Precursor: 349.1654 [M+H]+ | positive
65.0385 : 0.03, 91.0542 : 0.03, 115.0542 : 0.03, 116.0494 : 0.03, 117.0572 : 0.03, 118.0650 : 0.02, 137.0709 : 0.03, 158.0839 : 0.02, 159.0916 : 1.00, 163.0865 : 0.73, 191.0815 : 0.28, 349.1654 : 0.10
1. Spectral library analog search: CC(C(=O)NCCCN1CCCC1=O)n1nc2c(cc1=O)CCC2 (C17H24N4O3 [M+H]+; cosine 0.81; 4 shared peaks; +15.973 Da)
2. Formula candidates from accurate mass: C20H20N4O2 (-1.4 ppm), C15H20F4N4O (+2.3 ppm), C13H25F4N2O2P (-2.5 ppm), C13H20N10S (-3.4 ppm), C15H23F3N4S (-4.1 ppm); 32 CHNOPSFCl formulas within 5 ppm
3. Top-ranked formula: C20H20N4O2
4. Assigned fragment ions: 191.0815 C10H11N2O2+, 163.0865 C9H11N2O+, 159.0916 C10H11N2+
5. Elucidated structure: Cc1cc(NC(=O)C(C)n2nc3c(cc2=O)CCC3)c2ccccc2n1
6. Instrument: Orbitrap ID-X, MSn scans merged into one pseudo-MS2
7. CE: stepped or merged NCE 20/30/40/60
